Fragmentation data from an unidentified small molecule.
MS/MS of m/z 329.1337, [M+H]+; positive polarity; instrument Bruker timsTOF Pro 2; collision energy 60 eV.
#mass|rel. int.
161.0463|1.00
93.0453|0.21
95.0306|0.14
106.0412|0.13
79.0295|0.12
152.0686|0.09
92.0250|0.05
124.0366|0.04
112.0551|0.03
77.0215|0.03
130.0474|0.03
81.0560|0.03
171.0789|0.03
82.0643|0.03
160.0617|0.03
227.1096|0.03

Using [M+H]+, the arithmetic 329.1337 - 1.0073 gives 328.1264 Da for M.
Taking C13H15F3N6O from the 58 candidates at 10 ppm (+1.5 ppm error, RDBE 8).
The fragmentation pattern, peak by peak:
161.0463 C7H5N4O+, loss of C6H11F3N2
152.0686 C6H9F3N+, loss of C7H7N5O
124.0366 C4H5F3N+, loss of C9H11N5O
93.0453 C5H5N2+, loss of C8H11F3N4O
79.0295 C4H3N2+, loss of C9H13F3N4O
It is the C13H15F3N6O compound drawn as Cc1ccnc2nc(C(=O)N3CC(N)CCC3C(F)(F)F)nn12.
The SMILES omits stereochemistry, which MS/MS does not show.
